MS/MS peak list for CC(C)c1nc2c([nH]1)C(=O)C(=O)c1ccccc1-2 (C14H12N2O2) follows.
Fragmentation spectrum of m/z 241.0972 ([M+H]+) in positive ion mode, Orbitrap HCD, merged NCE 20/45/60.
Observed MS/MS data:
**up to 5%** 116.0494 144.0444
**5 to 30%** 171.0553 197.0709 225.0660 198.0787 226.0739
**over 30%** 241.0973
